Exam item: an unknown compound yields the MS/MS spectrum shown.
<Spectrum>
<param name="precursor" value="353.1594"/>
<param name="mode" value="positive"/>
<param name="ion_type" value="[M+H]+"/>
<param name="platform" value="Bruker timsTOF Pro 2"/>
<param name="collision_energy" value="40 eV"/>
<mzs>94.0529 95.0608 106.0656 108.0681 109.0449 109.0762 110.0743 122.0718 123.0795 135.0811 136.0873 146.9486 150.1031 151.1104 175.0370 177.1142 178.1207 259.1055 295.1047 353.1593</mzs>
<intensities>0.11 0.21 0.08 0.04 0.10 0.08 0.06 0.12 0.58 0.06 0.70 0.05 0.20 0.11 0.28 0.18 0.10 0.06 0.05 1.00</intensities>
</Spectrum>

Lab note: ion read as [M+H]+, so M = 353.1594 - 1.0073 = 352.1521 Da.
My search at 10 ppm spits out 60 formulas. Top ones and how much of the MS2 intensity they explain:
C12H25FN6OS2 +1.7 ppm, 100%
C17H19F3N4O +2.9 ppm, 98%
C14H26ClFN4OS +6.1 ppm, 100%
The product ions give C17H19F3N4O and C12H25FN6OS2 the same support; formula: C17H19F3N4O (+2.9 ppm, RDBE 9).
Working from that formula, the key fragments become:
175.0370 C8H6F3O+, loss of C9H14N4
150.1031 C8H12N3+, loss of C9H8F3NO
136.0873 C7H10N3+, loss of C10H10F3NO
122.0718 C6H8N3+, loss of C11H12F3NO
95.0608 C5H7N2+, loss of C12H13F3N2O
Which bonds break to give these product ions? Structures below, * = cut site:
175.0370 *Cc1ccccc1OC(F)(F)F
95.0608 *c1ccnc(C)n1
It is 2-methyl-4-(4-{[2-(trifluoromethoxy)phenyl]methyl}piperazin-1-yl)pyrimidine, C17H19F3N4O; SMILES string Cc1nccc(N2CCN(Cc3ccccc3OC(F)(F)F)CC2)n1.
